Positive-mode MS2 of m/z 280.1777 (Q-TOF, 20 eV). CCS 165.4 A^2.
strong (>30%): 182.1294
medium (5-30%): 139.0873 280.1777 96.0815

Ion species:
[M+H]+
Predicted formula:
C13H21N5O2
Q: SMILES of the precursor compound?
CCc1noc(CN2CCC(N3CCNC3=O)CC2)n1
